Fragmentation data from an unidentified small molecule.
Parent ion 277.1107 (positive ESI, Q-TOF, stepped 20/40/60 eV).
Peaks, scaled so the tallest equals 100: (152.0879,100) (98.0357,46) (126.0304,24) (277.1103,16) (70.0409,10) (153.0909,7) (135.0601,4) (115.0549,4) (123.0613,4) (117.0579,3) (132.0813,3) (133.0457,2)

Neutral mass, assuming [M+H]+: 277.1107 - 1.0073 = 276.1034 Da.
27 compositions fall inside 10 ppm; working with C13H13FN4O2 (+4.2 ppm; RDBE 9).
Formulas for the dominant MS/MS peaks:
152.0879 C9H11FN+, loss of C4H3N3O2
135.0601 C9H8F+, loss of C4H6N4O2
126.0304 C4H4N3O2+, loss of C9H10FN
123.0613 C8H8F+, loss of C5H6N4O2
70.0409 C2H4N3+, loss of C11H10FNO2
Suggested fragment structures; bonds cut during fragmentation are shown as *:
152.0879 *N1CCc2cccc(F)c2C1
135.0601 *CCc1cccc(F)c1C*
126.0304 *C(=O)Cn1cn[nH]c1=O
What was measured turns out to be Fc1cccc2c1CN(C(=O)Cn1cn[nH]c1=O)CC2, i.e. C13H13FN4O2.
